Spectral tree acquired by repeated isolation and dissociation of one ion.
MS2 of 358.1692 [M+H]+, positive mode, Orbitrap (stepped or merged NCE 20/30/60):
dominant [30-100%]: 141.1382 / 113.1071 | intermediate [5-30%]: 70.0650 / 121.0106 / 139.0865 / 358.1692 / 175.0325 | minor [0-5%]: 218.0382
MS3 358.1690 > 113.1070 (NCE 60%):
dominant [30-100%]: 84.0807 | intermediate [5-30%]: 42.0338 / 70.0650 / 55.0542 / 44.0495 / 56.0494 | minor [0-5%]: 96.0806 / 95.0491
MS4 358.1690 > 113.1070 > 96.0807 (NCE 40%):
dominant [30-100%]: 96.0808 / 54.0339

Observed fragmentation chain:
C18H24N5OS+ -(C12H11N3OS)-> C6H13N2+ -(H3N)-> C6H10N+
FORMULA: C18H23N5OS
SMILES: O=C(NCc1nnc(-c2ccccc2)s1)N1CCC(N2CCCC2)C1
